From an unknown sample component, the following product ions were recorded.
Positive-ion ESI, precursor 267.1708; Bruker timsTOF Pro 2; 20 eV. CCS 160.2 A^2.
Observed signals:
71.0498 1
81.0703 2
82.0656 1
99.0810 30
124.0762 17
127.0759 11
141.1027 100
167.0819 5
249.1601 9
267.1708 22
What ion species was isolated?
[M+H]+
Neutral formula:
C14H22N2O3
Total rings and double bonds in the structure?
5
What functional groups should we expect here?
amide
Structural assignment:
Cc1noc(C)c1CCNC(=O)C1CCCOC1C
